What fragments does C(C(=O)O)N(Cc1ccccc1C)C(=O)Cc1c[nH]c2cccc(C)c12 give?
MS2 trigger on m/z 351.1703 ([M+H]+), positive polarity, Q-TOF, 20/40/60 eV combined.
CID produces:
>30%: 105.0706	144.0818	248.1440
5-30%: 351.1711	77.0389	79.0545	103.0550	180.1029	156.0813
<5%: 234.1274	232.1116	233.1181	218.0968	143.0741
Collision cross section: 183.5
